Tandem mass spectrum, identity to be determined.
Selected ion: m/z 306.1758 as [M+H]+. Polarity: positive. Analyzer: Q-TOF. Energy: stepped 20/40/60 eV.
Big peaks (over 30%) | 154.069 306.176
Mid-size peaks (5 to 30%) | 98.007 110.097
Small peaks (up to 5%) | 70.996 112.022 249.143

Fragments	154.069 C8H12NS+, 98.007 C4H4NS+
Formula	C15H23N5S
Smiles	c1sc(C(C)(C)C)nc1Cn1cc(C2CCNCC2)nn1
Name	4-{1-[(2-tert-butyl-1,3-thiazol-4-yl)methyl]-1H-1,2,3-triazol-4-yl}piperidine
